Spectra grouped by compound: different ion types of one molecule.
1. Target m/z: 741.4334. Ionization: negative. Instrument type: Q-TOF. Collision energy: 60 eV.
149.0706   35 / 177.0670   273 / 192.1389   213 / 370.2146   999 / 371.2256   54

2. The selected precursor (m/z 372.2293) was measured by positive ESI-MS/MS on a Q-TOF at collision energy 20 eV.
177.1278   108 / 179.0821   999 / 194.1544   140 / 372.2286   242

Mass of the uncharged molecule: 371.2203 from 741.4334 as [2M-H]-; 371.2220 from 372.2293 as [M+H]+.
Formula	C21H29N3O3
Fragments	from the [2M-H]- precursor, 370.2146 C21H28N3O3-, 192.1389 C12H18NO-, 177.0670 C9H9N2O2-, 149.0706 C8H9N2O-
Smiles	CCc1ccc(C2CCCCCN2C(=O)CCc2c(C)nc(C)[nH]c2=O)o1
